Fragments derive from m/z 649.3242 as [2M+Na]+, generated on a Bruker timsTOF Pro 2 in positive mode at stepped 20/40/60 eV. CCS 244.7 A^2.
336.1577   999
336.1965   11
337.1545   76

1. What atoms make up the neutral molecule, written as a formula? C19H23NO3
2. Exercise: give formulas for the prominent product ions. 336.1577 C19H23NNaO3+
3. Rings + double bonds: 9
